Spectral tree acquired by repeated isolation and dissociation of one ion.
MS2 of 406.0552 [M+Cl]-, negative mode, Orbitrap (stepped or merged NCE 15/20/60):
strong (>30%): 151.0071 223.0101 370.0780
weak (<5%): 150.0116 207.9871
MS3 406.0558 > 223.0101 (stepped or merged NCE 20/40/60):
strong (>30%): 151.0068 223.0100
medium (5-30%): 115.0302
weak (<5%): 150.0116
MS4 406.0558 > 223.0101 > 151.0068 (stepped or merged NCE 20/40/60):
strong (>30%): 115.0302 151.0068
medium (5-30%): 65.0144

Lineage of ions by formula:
C19H18Cl2N3OS- -(C9H10ClNO)-> C10H8ClN2S-
{"formula": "C19H18ClN3OS", "smiles": "O=C(Cc1csc(Nc2cccc(Cl)c2)n1)NCCc1ccccc1"}
